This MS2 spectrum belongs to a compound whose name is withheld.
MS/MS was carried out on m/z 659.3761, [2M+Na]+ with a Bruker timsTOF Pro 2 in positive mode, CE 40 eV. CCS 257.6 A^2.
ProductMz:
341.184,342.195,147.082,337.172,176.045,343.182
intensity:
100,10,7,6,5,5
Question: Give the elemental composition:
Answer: C18H26N2O3
Question: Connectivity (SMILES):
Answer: CCc1cccc(C(=O)N2CC(C)OC3(CCOC(C)C3)C2)n1
